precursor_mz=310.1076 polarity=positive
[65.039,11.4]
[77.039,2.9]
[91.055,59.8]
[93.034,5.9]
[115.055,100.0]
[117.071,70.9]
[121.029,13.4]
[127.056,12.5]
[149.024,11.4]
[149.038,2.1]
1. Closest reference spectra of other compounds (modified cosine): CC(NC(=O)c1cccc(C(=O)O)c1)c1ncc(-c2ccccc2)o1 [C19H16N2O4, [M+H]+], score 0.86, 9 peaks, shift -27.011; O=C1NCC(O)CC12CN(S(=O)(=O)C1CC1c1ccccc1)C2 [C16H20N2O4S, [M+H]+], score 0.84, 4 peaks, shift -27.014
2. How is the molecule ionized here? [M+H]+
3. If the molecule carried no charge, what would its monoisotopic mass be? 309.1001
4. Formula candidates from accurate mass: C18H15NO4 (+0.7 ppm), C12H20ClNO6 (+7.8 ppm), C18H16ClN3 (-9.5 ppm); 47 CHNOPSFCl formulas within 10 ppm
5. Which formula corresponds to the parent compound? C18H15NO4
6. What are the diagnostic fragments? 77.039 = phenyl
7. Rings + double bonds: 12
8. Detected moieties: carboxylic acid, amide, benzene ring, furan
9. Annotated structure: O=C(O)c1ccc(C(=O)NCCc2cc3ccccc3o2)cc1
10. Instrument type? Bruker timsTOF Pro 2
11. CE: 60 eV
12. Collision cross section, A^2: 174.8
